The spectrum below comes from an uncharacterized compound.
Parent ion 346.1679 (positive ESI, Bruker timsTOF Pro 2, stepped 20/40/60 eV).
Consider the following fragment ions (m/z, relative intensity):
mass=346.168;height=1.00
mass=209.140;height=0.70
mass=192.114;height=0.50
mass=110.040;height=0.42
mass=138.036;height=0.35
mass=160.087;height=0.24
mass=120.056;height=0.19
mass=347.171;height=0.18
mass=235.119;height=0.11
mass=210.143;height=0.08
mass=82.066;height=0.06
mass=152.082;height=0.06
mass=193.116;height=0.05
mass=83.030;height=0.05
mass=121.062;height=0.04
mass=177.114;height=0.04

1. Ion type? [M+H]+
2. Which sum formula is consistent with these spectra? C17H20FN5O2
3. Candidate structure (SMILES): COC1CC(CNC(=O)Cc2ncccc2F)N(c2ccncn2)C1
